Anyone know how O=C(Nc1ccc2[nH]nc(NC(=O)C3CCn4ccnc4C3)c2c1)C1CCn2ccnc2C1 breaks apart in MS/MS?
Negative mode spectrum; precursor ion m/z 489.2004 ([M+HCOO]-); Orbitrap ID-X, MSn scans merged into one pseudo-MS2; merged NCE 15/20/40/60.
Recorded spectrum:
**s (over 30%)** 443.1956 [C23H23N8O2-]; 174.0552; 295.1316 [C15H15N6O-]
**m (5 to 30%)** 147.0565 [C8H7N2O-]; 147.0684; 173.0469 [C8H5N4O-]; 131.0491; 67.0189 [C4H3O-]
